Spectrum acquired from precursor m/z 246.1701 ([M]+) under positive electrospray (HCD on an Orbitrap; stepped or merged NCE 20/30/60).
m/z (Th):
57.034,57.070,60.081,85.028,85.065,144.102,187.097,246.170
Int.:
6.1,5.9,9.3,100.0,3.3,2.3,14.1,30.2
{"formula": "C12H24NO4+", "fragments": "187.097 C9H15O4+; 85.028 C4H5O2+; 60.081 C3H10N+", "neutral_losses": "C3H9N (trimethylamine) to 187.097", "diagnostic_ions": "85.028 = acylcarnitine marker, 60.081 = protonated trimethylamine, 57.070 = butyl cation", "class": "Fatty Acyls / Fatty acid esters", "smiles": "CCCCC(=O)OC(CC(=O)O)C[N+](C)(C)C", "name": "Valerylcarnitine"}
